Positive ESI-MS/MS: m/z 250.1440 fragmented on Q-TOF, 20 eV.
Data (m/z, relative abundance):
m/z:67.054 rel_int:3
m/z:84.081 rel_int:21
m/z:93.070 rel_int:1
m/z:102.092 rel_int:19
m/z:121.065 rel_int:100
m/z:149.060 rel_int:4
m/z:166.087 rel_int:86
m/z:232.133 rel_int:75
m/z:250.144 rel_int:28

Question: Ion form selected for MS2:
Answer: [M+H]+
Question: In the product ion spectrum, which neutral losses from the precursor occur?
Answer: H2O (water) to 232.133
Question: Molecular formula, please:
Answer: C14H19NO3
Question: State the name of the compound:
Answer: rac-N-[(1R,3S)-3-hydroxycyclopentyl]-2-(3-hydroxyphenyl)propanamide
Question: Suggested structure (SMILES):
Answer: CC(C(=O)NC1CCC(O)C1)c1cccc(O)c1
